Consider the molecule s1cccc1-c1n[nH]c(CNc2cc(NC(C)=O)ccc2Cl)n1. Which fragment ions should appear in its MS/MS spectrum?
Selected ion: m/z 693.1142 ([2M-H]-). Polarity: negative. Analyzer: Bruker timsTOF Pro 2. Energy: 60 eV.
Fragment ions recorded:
**high (>30%)** 183.0325 [C8H8ClN2O-]	346.0535 [C15H13ClN5OS-]
**mid (5-30%)** 141.0225 [C6H6ClN2-]	150.0127 [C6H4N3S-]
**low (<5%)** 147.0551 [C8H7N2O-]	195.0338 [C9H8ClN2O-]
